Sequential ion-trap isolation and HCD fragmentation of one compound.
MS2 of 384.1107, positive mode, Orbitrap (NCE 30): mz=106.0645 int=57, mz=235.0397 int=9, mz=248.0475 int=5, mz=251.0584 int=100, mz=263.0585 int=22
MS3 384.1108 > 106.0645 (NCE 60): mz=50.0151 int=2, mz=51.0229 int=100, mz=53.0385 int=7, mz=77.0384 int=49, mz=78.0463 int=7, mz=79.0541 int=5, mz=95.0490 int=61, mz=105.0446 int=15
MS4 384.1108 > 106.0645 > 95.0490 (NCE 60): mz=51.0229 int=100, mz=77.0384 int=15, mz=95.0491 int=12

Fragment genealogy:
C20H19ClN3O3+ -(C13H11ClN2O3)-> C7H8N+
adduct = [M+H]+
formula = C20H18ClN3O3
smiles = COc1ccc(-c2ccc(C=NNC(=O)CNc3ccccc3)o2)cc1Cl
